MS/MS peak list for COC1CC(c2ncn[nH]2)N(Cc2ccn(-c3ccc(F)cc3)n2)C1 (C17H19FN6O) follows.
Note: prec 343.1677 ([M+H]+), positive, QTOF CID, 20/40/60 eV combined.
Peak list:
95.0291 73; 122.0405 40; 128.0497 28; 134.0403 42; 135.0481 146; 146.0403 29; 148.0560 196; 167.0930 29; 174.0593 24; 175.0671 999; 274.1353 80; 343.1688 494
